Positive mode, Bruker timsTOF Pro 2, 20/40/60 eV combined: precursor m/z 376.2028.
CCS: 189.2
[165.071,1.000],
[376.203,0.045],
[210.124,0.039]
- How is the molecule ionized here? [M+H]+
- MolecularFormula: C23H25N3O2
- Precursor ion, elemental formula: C23H26N3O2+
- Identify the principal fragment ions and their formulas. 210.124 C10H16N3O2+; 165.071 C13H9+
- Structure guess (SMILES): O=C(C(=O)N1CCN(C2c3ccccc3-c3ccccc32)CC1)N1CCCC1
